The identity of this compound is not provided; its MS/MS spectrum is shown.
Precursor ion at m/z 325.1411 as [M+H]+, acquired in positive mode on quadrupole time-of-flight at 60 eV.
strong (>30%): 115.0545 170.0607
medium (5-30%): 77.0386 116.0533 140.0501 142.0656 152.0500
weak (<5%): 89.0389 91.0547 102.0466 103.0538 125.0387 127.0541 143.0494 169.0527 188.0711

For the [M+H]+ case the neutral comes to 325.1411 - 1.0073 = 324.1338 Da.
50 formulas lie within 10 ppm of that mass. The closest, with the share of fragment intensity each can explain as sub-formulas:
C8H18ClFN10O +0.2 ppm, 83%
C16H16N6O2 +1.1 ppm, 90%
C13H17FN6O3 -2.4 ppm, 85%
C11H17ClN10 +3.7 ppm, 82%
C14H21N4O3P -4.0 ppm, 85%
The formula C16H16N6O2 best accounts for the observed fragments, at +1.1 ppm and RDBE 12.
Annotated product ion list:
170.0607 C11H8NO+, loss of C5H9N5O
152.0500 C11H6N+, loss of C5H11N5O2
142.0656 C10H8N+, loss of C6H9N5O2
140.0501 C10H6N+, loss of C6H11N5O2
77.0386 C6H5+, loss of C10H12N6O2; phenyl
Candidate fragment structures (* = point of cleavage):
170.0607 *c1cc(Oc2ccccc2)ccn1
77.0386 *c1ccccc1
The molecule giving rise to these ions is c1(Oc2ccccc2)ccnc(C(=O)NC(C)c2nnnn2C)c1 (C16H16N6O2).
